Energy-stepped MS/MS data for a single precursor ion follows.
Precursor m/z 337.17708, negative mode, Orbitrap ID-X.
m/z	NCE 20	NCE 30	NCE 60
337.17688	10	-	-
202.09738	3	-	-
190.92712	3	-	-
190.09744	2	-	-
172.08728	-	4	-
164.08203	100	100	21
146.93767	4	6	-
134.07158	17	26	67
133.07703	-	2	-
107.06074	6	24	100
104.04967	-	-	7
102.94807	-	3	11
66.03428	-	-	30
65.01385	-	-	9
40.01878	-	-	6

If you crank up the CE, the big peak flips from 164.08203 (C8H10N3O-) to 107.06074 (C6H7N2-).
- Which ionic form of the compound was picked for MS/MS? [M-H]-
- Which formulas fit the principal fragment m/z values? 164.08203 C8H10N3O-; 134.07158 C7H8N3-; 107.06074 C6H7N2-; 66.03428 C4H4N-
- Neutral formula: C18H22N6O
- Output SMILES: C1C(N(C)C(=O)c2cc(C3CC3)[nH]n2)CN1c1cc2c(nn1)CCC2
